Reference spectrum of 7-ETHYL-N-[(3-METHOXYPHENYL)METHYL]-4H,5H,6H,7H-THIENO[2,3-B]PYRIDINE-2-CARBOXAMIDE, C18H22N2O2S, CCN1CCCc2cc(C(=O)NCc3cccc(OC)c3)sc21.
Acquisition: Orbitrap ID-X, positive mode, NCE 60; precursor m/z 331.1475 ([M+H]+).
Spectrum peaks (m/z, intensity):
91.054:0.12 = C7H7+ | 121.065:0.42 = C8H9O+ | 140.053:0.21 = C7H10NS+ | 152.053:0.22 = C8H10NS+ | 166.068:1.00 = C9H12NS+ | 168.084:0.24 = C9H14NS+ | 194.063:0.86 = C10H12NOS+ | 195.059:0.58 = C9H11N2OS+
